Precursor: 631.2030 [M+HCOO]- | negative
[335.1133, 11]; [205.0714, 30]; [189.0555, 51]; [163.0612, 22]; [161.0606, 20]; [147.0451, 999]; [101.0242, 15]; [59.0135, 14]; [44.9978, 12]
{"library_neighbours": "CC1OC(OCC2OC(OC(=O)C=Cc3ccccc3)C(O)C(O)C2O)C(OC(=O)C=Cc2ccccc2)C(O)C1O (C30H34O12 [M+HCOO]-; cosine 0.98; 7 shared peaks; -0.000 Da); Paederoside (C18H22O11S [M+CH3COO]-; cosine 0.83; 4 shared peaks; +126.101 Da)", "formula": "C30H34O12", "fragments": "205.0714 C8H13O6-, 189.0555 C11H9O3-, 147.0451 C9H7O2-", "class": "Cinnamic acids and derivatives / Cinnamic acid esters", "smiles": "CC1OC(OCC2OC(OC(=O)C=Cc3ccccc3)C(O)C(O)C2O)C(O)C(OC(=O)C=Cc2ccccc2)C1O", "instrument": "Orbitrap ID-X", "collision_energy": "NCE 20%"}
